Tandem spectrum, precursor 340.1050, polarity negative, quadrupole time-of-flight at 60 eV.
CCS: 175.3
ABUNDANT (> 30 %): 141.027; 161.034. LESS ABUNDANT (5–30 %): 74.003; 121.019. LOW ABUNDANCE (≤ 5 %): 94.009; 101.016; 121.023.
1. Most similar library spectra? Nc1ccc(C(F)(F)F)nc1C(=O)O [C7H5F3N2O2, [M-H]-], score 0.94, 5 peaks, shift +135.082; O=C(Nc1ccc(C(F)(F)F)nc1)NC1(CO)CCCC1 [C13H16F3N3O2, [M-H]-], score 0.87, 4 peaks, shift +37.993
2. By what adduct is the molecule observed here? [M+Cl]-
3. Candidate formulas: C13H18F3N3O2 (+1.6 ppm), C13H21F2N3OS (-5.7 ppm), C7H21ClFN7O3 (-7.4 ppm); 25 CHNOPSFCl formulas within 10 ppm
4. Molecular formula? C13H18F3N3O2
5. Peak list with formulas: 161.034 C6H4F3N2-; 141.027 C6H3F2N2-; 121.019 C6H2FN2-; 74.003 C5N-
6. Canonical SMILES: CC(C)(C)C(CO)NC(=O)Nc1ccc(C(F)(F)F)nc1
